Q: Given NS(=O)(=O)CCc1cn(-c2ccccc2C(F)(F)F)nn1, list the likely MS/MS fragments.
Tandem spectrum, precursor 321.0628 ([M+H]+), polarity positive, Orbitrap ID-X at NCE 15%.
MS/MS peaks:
high, 30-100%: 321.0629 [C11H12F3N4O2S+] 304.0364 [C11H9F3N3O2S+]. mid, 5-30%: 210.0525 172.0371. low, 0-5%: 227.0554 212.0684 211.0604 128.1068.
